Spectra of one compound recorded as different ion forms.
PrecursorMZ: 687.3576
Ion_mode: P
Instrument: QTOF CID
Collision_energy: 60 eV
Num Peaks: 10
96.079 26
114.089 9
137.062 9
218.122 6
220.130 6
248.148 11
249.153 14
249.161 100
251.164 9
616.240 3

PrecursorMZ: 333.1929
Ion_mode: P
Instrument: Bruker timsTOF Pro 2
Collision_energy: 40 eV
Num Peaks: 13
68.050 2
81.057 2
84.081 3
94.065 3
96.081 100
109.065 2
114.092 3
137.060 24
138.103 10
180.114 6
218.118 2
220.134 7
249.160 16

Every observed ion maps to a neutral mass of 332.1842 from 687.3576 as [2M+Na]+; 332.1856 from 333.1929 as [M+H]+.
FORMULA: C17H24N4O3
FRAGMENTS: from the [2M+Na]+ precursor, 96.079 C4H11NNa+
NAME: N-{1-[(5-methyl-1,2,4-oxadiazol-3-yl)methyl]piperidin-3-yl}-3-(propan-2-yl)furan-2-carboxamide
SMILES: CC(C)c1ccoc1C(=O)NC1CCCN(Cc2noc(C)n2)C1
